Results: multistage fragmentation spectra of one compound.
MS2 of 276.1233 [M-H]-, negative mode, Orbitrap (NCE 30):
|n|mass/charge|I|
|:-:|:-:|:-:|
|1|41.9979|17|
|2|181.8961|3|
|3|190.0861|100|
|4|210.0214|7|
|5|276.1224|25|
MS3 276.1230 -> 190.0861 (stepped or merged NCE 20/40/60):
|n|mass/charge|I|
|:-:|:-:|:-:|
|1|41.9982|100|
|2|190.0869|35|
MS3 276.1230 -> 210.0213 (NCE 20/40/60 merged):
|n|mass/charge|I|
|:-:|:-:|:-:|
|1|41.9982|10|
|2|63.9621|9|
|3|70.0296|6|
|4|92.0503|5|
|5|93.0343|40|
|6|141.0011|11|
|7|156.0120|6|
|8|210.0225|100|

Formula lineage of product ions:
C15H18NO4- -(C4H6O2)-> C11H12NO2-
What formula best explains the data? C15H19NO4. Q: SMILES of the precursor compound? CC(CNC(=O)c1cccc(C2CCOC2)c1)C(=O)O.
